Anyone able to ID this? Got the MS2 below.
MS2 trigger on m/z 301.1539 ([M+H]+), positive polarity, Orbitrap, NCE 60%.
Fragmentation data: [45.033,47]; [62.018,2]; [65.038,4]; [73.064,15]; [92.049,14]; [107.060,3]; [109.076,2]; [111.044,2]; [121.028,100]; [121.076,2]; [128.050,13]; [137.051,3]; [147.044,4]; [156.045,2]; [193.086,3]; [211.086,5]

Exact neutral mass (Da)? 300.1474. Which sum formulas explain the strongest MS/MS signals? 211.086 C13H11N2O+; 121.028 C7H5O2+; 92.049 C6H6N+; 73.064 C4H9O+; 45.033 C2H5O+. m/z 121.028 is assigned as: C7H5O2+. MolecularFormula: C17H20N2O3. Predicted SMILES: CCOCCOc1ccc(C(=O)NCc2cccnc2)cc1.
